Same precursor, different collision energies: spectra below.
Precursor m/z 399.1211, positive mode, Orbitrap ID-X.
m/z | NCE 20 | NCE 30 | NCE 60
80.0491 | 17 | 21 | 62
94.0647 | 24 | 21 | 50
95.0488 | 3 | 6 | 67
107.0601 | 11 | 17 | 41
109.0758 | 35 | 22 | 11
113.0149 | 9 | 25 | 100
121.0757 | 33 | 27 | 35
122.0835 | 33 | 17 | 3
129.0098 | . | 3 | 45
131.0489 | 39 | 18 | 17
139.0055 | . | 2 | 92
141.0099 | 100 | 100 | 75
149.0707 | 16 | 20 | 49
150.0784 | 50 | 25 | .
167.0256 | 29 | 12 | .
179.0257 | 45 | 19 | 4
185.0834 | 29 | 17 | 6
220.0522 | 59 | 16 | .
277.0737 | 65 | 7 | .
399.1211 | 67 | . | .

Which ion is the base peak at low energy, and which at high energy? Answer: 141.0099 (C7H6ClO+) and 113.0149 (C6H6Cl+), respectively.
ADDUCT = [M+H]+
FRAGMENTS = 141.0099 C7H6ClO+; 129.0098 C6H6ClO+; 113.0149 C6H6Cl+; 107.0601 C6H7N2+; 95.0488 C6H7O+; 80.0491 C5H6N+
FORMULA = C20H19ClN4O3
SMILES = O=C(COc1ccc(Cl)cc1)N1CC(n2cc(COc3ccccc3)nn2)C1
